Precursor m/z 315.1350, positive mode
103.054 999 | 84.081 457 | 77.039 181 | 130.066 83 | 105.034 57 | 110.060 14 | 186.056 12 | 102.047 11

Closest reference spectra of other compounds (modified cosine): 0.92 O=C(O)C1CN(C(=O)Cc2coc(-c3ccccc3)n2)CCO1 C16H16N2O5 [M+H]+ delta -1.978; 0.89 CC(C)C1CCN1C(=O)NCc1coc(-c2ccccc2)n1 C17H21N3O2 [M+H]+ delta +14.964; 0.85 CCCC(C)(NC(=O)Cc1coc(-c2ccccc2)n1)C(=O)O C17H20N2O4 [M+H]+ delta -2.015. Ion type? [M+H]+. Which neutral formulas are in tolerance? C12H21F3N2O2S (+0.4 ppm), C13H25F2O2PS (-1.2 ppm), C17H18N2O4 (+3.4 ppm), C9H23ClN6O2S (-4.6 ppm); 49 CHNOPSFCl formulas within 10 ppm. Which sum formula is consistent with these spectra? C17H18N2O4. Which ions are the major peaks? 130.066 C9H8N+; 105.034 C7H5O+; 84.081 C5H10N+; 77.039 C6H5+. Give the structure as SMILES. O=C(O)C1CCCCN1C(=O)Cc1coc(-c2ccccc2)n1. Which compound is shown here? 1-[2-(2-phenyl-1,3-oxazol-4-yl)acetyl]piperidine-2-carboxylic acid. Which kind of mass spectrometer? Bruker timsTOF Pro 2. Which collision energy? 60 eV. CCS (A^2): 174.4.
